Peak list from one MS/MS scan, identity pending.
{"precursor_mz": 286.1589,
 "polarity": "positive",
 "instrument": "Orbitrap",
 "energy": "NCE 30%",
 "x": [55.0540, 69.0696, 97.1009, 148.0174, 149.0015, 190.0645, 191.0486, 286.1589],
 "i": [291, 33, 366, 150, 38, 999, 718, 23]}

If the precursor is [M+H]+, then M = 286.1589 - 1.0073 = 285.1516 Da.
Taking C13H23N3O2S from the 10 candidates at 5 ppm (+1.8 ppm error, RDBE 4).
What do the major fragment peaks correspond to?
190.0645 C6H12N3O2S+, loss of C7H12
148.0174 C3H6N3O2S+, loss of C10H18
97.1009 C7H13+, loss of C6H11N3O2S
69.0696 C5H9+, loss of C8H15N3O2S
55.0540 C4H7+, loss of C9H17N3O2S
The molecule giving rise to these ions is CC(C)n1cnc(S(=O)(=O)NC2CCCC2(C)C)c1 (C13H23N3O2S).
